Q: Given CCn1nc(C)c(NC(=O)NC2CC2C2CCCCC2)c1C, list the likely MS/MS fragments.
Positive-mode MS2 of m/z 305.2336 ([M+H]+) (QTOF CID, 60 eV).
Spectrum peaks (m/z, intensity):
strong (>30%): 138.0667 [C6H8N3O+] 166.0980 [C8H12N3O+]
medium (5-30%): 69.0460 [C3H5N2+] 95.0611 [C5H7N2+] 96.0692 [C5H8N2+] 110.0721 [C5H8N3+] 121.0403 [C6H5N2O+] 123.0435
